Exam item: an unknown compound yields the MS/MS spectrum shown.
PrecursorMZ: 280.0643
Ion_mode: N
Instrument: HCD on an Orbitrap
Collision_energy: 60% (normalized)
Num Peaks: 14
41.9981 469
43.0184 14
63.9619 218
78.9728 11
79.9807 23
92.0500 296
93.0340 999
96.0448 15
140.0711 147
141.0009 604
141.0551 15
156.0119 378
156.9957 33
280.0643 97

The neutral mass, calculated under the [M-H]- assumption, is 280.0643 + 1.0073 = 281.0716 Da.
A 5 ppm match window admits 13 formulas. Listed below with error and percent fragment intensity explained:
C8H16ClN5O2S +0.9 ppm, 99%
C14H8FN5O +1.0 ppm, 67%
C7H16N5O3PS +1.5 ppm, 100%
C13H15NO4S -2.1 ppm, 100%
C12H13FN3O2P -4.9 ppm, 73%
Parsimony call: C13H15NO4S (-2.1 ppm, RDBE 7) beats C7H16N5O3PS, which covers the fragments equally but needs more heteroatom kinds.
The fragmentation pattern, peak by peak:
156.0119 C6H6NO2S-, loss of C7H8O2
141.0009 C6H5O2S-, loss of C7H9NO2
93.0340 C6H5O-, loss of C7H9NO3S
92.0500 C6H6N-, loss of C7H8O4S
41.9981 CNO-, loss of C12H14O3S; cyanate
Q: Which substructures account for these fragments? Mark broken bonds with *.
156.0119 *NS(=O)(=O)c1ccccc1
141.0009 *S(=O)(=O)c1ccccc1
What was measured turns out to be O=C(NS(=O)(=O)c1ccccc1)C1CC2CCC1O2, i.e. C13H15NO4S.
